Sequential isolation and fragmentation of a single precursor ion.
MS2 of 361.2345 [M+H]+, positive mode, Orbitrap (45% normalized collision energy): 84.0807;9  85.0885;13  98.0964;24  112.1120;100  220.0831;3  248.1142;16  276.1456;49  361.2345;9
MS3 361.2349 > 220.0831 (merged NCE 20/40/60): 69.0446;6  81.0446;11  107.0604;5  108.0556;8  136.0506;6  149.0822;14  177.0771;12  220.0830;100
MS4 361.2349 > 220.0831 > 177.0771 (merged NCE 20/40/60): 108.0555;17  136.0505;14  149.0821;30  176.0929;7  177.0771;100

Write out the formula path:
C18H29N6O2+ -(C9H19N)-> C9H10N5O2+ -(CHNO)-> C8H9N4O+
Anyone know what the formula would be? C18H28N6O2. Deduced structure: Cn1c(=O)[nH]c(=O)c2c1nc(N1CCCCC1)n2CCN1CCCCC1.
